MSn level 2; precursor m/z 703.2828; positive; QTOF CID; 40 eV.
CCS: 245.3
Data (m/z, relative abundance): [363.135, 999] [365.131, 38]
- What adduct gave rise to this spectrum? [2M+Na]+
- Computed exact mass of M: 340.1457
- Based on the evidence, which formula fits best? C16H24N2O4S
